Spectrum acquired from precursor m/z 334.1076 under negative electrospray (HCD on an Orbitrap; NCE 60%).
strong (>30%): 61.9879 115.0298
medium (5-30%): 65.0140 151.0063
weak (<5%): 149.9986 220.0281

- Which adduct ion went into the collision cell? [M-H]-
- Give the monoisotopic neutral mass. 335.1149
- Precursor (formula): C15H17ClN5O2-
- Write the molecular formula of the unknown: C15H18ClN5O2
- What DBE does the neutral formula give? 9
- Structural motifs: amide; benzene ring; aryl chloride
- What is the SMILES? CC1(C)CC(NC(=O)c2ccc(-n3cnnn3)cc2Cl)CCO1
